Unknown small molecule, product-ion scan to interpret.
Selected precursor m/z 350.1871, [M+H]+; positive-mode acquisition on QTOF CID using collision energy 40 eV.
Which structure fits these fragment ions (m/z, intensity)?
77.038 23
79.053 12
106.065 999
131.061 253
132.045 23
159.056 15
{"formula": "C21H23N3O2", "smiles": "c1cc(NC(=O)Cc2c[nH]c3ncccc23)ccc1COC1CCCC1"}
